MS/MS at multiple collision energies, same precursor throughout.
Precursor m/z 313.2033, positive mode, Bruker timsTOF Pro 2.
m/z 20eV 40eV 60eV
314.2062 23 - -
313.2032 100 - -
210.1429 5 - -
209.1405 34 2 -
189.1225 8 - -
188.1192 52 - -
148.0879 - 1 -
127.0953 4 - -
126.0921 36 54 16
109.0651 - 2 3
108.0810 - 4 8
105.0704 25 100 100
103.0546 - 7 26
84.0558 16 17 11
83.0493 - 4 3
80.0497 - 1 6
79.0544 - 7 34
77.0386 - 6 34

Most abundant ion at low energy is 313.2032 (C18H25N4O+); at high energy it is 105.0704 (C8H9+).
ADDUCT: [M+H]+
FORMULA: C18H24N4O
SMILES: C(C)(c1ccccc1)n1ccc(NC(=O)CC2CCCNC2)n1
